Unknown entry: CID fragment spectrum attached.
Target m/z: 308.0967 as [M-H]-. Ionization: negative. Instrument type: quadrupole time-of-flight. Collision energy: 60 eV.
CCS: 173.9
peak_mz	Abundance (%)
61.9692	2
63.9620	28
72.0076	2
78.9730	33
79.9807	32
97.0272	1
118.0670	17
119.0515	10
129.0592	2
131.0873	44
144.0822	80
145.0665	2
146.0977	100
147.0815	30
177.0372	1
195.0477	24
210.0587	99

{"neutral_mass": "309.1035", "precursor_ion": "C15H18NO4S-", "fragments": "210.0587 C10H12NO2S-, 131.0873 C10H11-, 79.9807 H2NO2S-, 78.9730 HNO2S-, 63.9620 O2S-", "formula": "C15H19NO4S", "rdbe": "7", "groups": "carboxylic acid; sulfonamide; benzene ring", "smiles": "C=CCC(NS(=O)(=O)c1ccc2c(c1)CCCC2)C(=O)O", "name": "2-(5,6,7,8-tetrahydronaphthalene-2-sulfonamido)pent-4-enoic acid"}
